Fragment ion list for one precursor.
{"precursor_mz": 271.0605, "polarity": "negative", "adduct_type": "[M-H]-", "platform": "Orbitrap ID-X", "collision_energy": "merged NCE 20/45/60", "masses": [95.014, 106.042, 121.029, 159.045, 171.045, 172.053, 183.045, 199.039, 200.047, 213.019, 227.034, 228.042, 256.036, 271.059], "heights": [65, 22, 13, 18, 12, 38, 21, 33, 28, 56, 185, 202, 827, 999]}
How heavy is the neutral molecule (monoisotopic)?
272.0685
What's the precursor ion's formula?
C15H11O5-
Calculated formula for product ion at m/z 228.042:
C13H8O4-
Neutral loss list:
CH3 (a methyl radical) to 256.036
What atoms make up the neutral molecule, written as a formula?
C15H12O5
Rings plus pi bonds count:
10
Predicted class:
Organoheterocyclic compounds > Benzopyrans > 1-benzopyrans
Substructure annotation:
phenol, methoxy, benzene ring
Give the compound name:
Griseoxanthone C
Molecular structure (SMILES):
COc1cc(O)c2c(=O)c3c(C)cc(O)cc3oc2c1
source_family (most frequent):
Trichocomaceae
